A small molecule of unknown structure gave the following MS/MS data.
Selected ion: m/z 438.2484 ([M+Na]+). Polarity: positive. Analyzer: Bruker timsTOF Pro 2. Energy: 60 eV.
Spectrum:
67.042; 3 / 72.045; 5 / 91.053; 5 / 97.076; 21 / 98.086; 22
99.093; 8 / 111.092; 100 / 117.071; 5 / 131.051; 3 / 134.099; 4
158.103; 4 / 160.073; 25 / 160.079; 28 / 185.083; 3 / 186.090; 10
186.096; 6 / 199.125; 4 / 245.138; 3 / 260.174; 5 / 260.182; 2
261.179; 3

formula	C22H33N5O3
smiles	Cc1cccc(NC(=O)CN2CCN(CC(=O)NC(=O)NC3CCCC3)CC2)c1C
name	2-(4-{2-[(cyclopentylcarbamoyl)amino]-2-oxoethyl}piperazin-1-yl)-N-(2,3-dimethylphenyl)acetamide
